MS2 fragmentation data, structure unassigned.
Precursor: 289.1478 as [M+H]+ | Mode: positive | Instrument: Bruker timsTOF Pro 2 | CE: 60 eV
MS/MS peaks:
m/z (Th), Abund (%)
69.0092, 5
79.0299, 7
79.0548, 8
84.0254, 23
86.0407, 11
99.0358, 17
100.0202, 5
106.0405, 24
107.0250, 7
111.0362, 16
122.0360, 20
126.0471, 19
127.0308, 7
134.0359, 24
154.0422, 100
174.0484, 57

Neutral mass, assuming [M+H]+: 289.1478 - 1.0073 = 288.1405 Da.
Mass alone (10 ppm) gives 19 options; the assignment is C12H18F2N4O2, error +2.6 ppm, RDBE 5.
Product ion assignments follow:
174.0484 C6H6F2N3O+, loss of C6H13NO
106.0405 C5H4N3+, loss of C7H15F2NO2
69.0092 C2HN2O+, loss of C10H18F2N2O
Putative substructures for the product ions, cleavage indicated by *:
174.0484 *C(=O)Nc1ccn(CC(F)F)n1
Best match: CC(C)(O)C1CN(C(=O)Nc2ccn(CC(F)F)n2)C1 [C12H18F2N4O2]
